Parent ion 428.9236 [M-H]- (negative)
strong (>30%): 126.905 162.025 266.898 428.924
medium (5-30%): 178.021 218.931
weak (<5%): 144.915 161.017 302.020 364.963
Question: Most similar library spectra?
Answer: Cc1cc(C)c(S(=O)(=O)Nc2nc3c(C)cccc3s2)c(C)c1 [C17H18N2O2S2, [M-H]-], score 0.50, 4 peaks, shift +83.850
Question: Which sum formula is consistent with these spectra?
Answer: C14H11IN2O2S2
Question: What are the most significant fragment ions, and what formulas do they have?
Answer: 266.898 C6H4IO2S-, 162.025 C8H6N2S-, 161.017 C8H5N2S-, 126.905 I-
Question: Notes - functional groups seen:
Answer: sulfonamide, benzene ring, thiazole
Question: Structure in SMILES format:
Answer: Cc1cccc2sc(NS(=O)(=O)c3ccc(I)cc3)nc12
Question: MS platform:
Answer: Orbitrap ID-X
Question: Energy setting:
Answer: NCE 20/45/60 merged
